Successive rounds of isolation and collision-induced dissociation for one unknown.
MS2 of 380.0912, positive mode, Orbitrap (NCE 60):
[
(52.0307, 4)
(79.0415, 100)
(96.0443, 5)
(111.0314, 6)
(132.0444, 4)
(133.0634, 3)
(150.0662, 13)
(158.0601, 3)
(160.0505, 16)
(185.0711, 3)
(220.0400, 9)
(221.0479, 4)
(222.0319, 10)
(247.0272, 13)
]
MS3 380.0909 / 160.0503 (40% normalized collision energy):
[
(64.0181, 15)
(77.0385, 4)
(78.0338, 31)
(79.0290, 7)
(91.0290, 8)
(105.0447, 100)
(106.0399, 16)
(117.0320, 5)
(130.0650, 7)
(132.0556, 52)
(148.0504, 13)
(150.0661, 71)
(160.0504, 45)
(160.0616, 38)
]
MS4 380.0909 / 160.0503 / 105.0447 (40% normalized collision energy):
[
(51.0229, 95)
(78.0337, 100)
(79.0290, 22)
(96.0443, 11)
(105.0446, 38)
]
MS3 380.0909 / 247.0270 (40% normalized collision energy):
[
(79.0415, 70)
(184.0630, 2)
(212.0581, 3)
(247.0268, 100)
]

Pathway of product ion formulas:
C19H15ClN5O2+, minus C11H9ClN2O gives C8H6N3O+, minus C2HNO gives C6H5N2+
C19H15ClN5O2+, minus C7H7N3 gives C12H8ClN2O2+
{"adduct": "[M+H]+", "formula": "C19H14ClN5O2", "name": "N-[3-chloro-4-(pyridin-4-yloxy)phenyl]-3-methyl-2H-pyrazolo[3,4-b]pyridine-5-carboxamide", "smiles": "Cc1[nH]nc2ncc(C(=O)Nc3ccc(Oc4ccncc4)c(Cl)c3)cc12"}
